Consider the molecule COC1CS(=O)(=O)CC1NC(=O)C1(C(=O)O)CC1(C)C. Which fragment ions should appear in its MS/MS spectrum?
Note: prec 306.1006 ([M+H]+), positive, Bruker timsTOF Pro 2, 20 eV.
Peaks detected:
<masses>95.0497 123.0446 166.0539 228.0699 230.0850 256.0643 260.0963 274.0751 288.0902 306.1021</masses>
<heights>84 42 288 79 35 50 999 166 60 730</heights>
